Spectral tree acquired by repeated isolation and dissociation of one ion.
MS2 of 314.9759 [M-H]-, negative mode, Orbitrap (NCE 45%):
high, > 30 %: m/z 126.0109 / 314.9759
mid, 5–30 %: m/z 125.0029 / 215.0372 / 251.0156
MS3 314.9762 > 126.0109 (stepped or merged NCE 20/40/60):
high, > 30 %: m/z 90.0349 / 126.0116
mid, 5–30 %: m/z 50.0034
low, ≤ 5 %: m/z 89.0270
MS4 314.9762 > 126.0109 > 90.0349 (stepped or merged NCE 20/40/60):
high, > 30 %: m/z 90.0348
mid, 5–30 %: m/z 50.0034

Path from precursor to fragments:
C12H9Cl2N2O2S- -(C6H4ClNO2S)-> C6H5ClN- -(ClH)-> C6H4N-
Q: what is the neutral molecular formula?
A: C12H10Cl2N2O2S
Q: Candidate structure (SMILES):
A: Nc1cc(S(=O)(=O)Nc2ccccc2Cl)ccc1Cl
